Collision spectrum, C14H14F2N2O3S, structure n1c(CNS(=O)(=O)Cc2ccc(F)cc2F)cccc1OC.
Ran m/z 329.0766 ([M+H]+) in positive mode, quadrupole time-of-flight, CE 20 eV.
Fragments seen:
122.061	4
127.036	100
137.072	5
185.039	2
245.109	22
248.089	7
265.115	43
329.078	45
